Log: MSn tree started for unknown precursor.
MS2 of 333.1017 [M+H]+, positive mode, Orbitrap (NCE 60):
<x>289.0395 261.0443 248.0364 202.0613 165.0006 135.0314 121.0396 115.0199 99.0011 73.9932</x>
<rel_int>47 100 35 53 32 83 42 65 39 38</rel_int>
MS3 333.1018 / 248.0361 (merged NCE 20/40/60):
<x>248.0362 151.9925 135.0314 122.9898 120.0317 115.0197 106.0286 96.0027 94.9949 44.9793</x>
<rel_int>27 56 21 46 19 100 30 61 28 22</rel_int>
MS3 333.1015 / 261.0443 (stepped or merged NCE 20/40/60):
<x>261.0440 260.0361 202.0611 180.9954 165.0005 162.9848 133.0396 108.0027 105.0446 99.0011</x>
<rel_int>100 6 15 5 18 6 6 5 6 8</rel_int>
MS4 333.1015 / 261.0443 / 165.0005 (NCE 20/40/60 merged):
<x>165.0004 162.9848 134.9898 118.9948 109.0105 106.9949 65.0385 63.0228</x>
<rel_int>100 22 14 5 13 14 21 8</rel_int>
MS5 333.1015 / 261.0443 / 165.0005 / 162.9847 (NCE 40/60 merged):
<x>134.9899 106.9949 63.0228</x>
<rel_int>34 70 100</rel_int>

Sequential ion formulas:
C15H17N4O3S+, minus C5H9O gives C10H8N4O2S+
C15H17N4O3S+, minus C4H8O gives C11H9N4O2S+
formula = C15H16N4O3S
name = 7-(2,3-diethoxyphenyl)-3-methyl-4H-[1,3,4]thiadiazolo[2,3-c][1,2,4]triazin-4-one
smiles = CCOc1cccc(-c2nn3c(=O)c(C)nnc3s2)c1OCC
